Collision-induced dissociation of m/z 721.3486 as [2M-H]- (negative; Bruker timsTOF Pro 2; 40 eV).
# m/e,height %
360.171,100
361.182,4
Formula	C22H23N3O2
Fragments	360.171 C22H22N3O2-
